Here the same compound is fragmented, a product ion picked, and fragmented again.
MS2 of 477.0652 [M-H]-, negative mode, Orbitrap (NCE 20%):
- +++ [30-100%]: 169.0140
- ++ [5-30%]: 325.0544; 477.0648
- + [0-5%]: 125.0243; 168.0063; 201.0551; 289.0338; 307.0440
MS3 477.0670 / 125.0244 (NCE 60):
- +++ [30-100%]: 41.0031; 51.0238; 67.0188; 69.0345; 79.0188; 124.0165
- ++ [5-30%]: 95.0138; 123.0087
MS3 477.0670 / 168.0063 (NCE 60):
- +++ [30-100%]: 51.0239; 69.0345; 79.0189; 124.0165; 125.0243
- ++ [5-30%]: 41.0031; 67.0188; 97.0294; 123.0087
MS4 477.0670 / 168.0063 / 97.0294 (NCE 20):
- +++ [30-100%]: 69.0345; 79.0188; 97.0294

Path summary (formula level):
C21H17O13-, minus C15H12O10 gives C6H5O3-
C21H17O13-, minus C14H13O8 gives C7H4O5-
formula: C21H18O13
smiles: C(=O)(OC1CC(C(=O)O)=CC(O)C1OC(=O)c1cc(O)c(O)c(O)c1)c1cc(O)c(O)c(O)c1
name: 3,4-Di-o-galloylshikimicacid
